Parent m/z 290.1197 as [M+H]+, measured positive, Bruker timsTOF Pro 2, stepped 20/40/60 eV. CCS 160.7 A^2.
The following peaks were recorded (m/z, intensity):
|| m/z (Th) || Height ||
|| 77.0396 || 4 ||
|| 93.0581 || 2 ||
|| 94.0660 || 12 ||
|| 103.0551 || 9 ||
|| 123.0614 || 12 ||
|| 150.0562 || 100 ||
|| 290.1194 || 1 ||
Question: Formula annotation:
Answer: C16H16FNO3
Question: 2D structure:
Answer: Cc1cc(C)c(C(=O)OCCc2ccccc2F)c(=O)[nH]1
